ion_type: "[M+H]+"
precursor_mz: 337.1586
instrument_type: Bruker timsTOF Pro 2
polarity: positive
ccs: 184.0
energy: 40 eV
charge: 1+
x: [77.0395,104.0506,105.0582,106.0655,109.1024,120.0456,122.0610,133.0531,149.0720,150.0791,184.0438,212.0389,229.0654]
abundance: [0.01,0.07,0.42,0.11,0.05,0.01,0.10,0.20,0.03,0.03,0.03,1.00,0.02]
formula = C17H24N2O3S
precursor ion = C17H25N2O3S+
smiles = Cc1ccc(C(=O)NC2CC23CCCCC3)cc1NS(C)(=O)=O
